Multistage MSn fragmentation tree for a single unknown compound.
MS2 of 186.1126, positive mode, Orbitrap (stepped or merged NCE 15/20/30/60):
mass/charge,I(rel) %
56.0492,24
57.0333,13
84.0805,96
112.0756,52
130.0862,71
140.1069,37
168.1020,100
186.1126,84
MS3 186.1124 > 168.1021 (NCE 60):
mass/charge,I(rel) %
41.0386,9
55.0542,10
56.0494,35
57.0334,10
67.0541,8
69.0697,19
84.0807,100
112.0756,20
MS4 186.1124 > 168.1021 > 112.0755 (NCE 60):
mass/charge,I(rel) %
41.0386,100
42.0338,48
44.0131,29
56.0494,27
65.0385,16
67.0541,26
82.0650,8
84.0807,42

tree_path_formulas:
C9H16NO3+ -(H2O)-> C9H14NO2+ -(C3H4O)-> C6H10NO+
Which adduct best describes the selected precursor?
[M+H]+
Determine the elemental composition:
C9H15NO3
Molecular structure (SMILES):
CCC(=O)N1CCCC(C(=O)O)C1
